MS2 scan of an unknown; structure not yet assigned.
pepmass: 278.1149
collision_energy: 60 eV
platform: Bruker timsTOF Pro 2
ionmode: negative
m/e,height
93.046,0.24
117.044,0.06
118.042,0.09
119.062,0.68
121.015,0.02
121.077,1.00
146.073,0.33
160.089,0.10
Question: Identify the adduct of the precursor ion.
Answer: [M-H]-
Question: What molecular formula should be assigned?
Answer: C13H17N3O4
Question: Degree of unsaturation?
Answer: 7
Question: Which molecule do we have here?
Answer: 4-(4,5,6,7-tetrahydro-1H-indazole-3-carbonyl)morpholine-2-carboxylic acid
Question: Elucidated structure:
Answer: O=C(O)C1CN(C(=O)c2n[nH]c3c2CCCC3)CCO1
